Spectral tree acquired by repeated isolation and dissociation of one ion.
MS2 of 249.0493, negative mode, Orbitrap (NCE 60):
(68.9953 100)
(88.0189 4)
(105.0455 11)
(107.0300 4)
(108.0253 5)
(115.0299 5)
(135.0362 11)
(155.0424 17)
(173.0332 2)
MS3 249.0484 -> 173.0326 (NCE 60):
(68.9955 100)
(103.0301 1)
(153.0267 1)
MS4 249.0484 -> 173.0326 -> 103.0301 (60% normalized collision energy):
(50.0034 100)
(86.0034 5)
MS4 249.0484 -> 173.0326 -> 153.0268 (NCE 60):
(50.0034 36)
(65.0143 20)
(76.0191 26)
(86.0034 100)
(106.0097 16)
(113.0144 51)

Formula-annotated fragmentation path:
C9H8F3N2O3- -(C2H4O3)-> C7H4F3N2- -(CHF3)-> C6H3N2-
C9H8F3N2O3- -(C2H4O3)-> C7H4F3N2- -(FH)-> C7H3F2N2-
1. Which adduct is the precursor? [M-H]-
2. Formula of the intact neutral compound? C9H9F3N2O3
3. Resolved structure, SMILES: n1(CC(=O)O)nc(C(F)(F)F)c2c1CCOC2
